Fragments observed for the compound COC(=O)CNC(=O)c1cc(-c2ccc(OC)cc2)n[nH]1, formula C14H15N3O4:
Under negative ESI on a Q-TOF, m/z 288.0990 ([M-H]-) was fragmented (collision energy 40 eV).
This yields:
peakList = [(98.997, 56), (118.029, 999), (143.025, 189), (158.049, 620), (173.072, 77), (183.044, 75), (186.043, 96), (196.052, 190), (197.060, 267), (213.055, 470), (228.078, 80), (241.050, 58)]
Collision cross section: 175.0
